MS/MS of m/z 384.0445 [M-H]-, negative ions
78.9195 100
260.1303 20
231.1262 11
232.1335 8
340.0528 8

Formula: C16H20BrNO5
Fragments: 340.0528 C15H19BrNO3-; 260.1303 C15H18NO3-; 232.1335 C14H18NO2-; 78.9195 Br-
Neutral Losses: CO2 (carbon dioxide) to 340.0528
Smiles: OC(=O)C(NC(=O)C1OC(C)CC1C)c1ccc(OC)c(Br)c1
Name: 2-(3-bromo-4-methoxyphenyl)-2-[(3,5-dimethyloxolan-2-yl)formamido]acetic acid
Instrument: Bruker timsTOF Pro 2
Collision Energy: 20 eV
Ccs: 185.2
